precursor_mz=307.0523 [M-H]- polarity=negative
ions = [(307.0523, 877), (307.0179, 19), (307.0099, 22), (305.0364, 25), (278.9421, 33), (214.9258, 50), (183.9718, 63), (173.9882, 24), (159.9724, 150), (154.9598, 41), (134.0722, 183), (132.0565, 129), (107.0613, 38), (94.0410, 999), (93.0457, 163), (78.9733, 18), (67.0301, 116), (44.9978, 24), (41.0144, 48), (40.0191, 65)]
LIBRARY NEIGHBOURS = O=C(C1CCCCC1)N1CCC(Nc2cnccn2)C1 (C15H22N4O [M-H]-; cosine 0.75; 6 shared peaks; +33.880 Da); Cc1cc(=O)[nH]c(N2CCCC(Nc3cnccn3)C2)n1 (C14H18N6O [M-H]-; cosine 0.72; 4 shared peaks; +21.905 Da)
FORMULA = C14H14Cl2N4
SMILES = c1c(N2CCC(Nc3cnccn3)C2)ccc(Cl)c1Cl
INSTRUMENT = Orbitrap ID-X, MSn scans merged into one pseudo-MS2
COLLISION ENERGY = merged NCE 20/40/45/60
